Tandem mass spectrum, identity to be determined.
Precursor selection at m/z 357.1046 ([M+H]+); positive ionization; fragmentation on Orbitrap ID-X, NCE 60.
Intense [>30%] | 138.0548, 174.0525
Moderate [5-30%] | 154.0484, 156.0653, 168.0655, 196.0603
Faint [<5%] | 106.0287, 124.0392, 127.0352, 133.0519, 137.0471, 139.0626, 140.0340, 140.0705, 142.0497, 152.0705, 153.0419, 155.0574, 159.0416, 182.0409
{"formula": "C16H15F3N2O4", "smiles": "COc1cn(CC(=O)Nc2cccc(C(F)(F)F)c2)c(CO)cc1=O"}
